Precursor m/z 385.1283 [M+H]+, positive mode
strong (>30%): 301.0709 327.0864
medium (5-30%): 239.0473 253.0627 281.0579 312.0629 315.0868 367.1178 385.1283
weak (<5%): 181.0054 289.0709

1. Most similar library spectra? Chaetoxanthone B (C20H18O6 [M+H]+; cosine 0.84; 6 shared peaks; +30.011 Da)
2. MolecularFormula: C21H20O7
3. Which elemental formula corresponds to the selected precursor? C21H21O7+
4. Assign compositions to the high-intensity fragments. 367.1178 C21H19O6+; 327.0864 C18H15O6+; 315.0868 C17H15O6+; 312.0629 C17H12O6+; 301.0709 C16H13O6+
5. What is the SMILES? COc1c2c(c(O)c3c(=O)c4c(OC)cccc4oc13)C1CCCC(C)(O2)O1
6. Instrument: Orbitrap ID-X
7. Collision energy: 30% (normalized)
